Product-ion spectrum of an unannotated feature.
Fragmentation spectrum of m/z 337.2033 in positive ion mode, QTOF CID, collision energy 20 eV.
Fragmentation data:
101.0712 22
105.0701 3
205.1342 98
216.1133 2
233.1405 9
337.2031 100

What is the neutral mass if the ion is [M+H]+? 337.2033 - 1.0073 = 336.1960 Da.
Against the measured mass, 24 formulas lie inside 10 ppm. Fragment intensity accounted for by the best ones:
C17H25FN4O2 -0.4 ppm, 100%
C18H29N2O2P -1.9 ppm, 91%
C20H24N4O +3.0 ppm, 100%
C10H22F2N10O +4.2 ppm, 100%
C17H28N4OS -7.0 ppm, 100%
Parsimony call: C20H24N4O (+3.0 ppm, RDBE 11) beats C17H25FN4O2, which covers the fragments equally but needs more heteroatom kinds.
Peak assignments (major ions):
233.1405 C12H17N4O+, loss of C8H8
205.1342 C12H17N2O+, loss of C8H8N2
101.0712 C4H9N2O+, loss of C16H16N2
Suggested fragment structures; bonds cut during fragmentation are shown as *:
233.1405 *NC(=O)NCCCn1c(C)nc2ccccc21
205.1342 *CCCNC(=O)NC(C)c1ccccc1
Candidate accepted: Cc1nc2ccccc2n1CCCNC(=O)NC(C)c1ccccc1, C20H24N4O.
